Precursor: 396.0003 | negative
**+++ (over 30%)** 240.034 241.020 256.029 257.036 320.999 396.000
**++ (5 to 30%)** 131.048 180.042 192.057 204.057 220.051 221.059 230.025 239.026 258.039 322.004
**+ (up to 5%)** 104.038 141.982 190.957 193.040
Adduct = [M-H]-
Neutral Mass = 397.0070
Formula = C14H12ClN5O3S2
Fragments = 190.957 C6H4ClO3S-
Smiles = CSc1nnnn1-c1cccc(NS(=O)(=O)c2cccc(Cl)c2O)c1
Instrument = Bruker timsTOF Pro 2
Collision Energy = stepped 20/40/60 eV
Ccs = 180.7
